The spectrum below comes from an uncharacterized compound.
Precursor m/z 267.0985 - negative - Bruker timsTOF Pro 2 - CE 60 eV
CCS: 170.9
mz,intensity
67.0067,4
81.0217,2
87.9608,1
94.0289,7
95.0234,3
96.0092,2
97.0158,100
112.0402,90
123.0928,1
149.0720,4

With [M-H]- as the ion type, we get M = 267.0985 + 1.0073 = 268.1058.
Elemental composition C12H16N2O5 (-0.5 ppm, RDBE 6), picked from 22 formulas within 10 ppm.
Product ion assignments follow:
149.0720 C8H9N2O-, loss of C4H6O4
112.0402 C5H6NO2-, loss of C7H9NO3
95.0234 C4H3N2O-, loss of C8H12O4
94.0289 C5H4NO-, loss of C7H11NO4
67.0067 C3HNO-, loss of C9H14NO4
Answer: C12H16N2O5, c1(COC)cc(C(=O)N2CCCCC2C(=O)O)no1
